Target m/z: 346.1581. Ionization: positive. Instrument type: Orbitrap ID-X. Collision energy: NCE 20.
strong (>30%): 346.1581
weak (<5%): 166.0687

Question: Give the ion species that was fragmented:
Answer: [M+H]+
Question: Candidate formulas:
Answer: C18H23N3O2S (-0.8 ppm), C9H25FN7O2PS (-1.1 ppm), C18H20F5N (-2.2 ppm), C12H26Cl2FN5O (+2.8 ppm); 28 CHNOPSFCl formulas within 5 ppm
Question: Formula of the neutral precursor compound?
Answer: C18H23N3O2S
Question: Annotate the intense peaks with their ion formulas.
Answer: 166.0687 C9H12NS+
Question: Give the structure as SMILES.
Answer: O=C1NC(C2CC2)(C2CC2)C(=O)N1Cc1csc(C2CCCC2)n1
